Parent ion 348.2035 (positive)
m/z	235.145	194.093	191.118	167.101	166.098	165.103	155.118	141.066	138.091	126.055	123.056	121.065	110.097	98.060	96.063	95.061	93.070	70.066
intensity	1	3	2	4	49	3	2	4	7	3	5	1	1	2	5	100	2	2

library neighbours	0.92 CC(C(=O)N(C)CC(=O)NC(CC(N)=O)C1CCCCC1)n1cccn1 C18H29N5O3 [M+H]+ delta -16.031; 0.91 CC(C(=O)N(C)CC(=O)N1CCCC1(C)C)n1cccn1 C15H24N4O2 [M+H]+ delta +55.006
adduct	[M+H]+
formula	C17H25N5O3
fragments	166.098 C8H12N3O+; 138.091 C8H12NO+; 95.061 C5H7N2+
smiles	CC(C(=O)N(C)CC(=O)NC1CCC(=O)NC1C1CC1)n1cccn1
instrument	Bruker timsTOF Pro 2
collision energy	40 eV
ccs	174.9
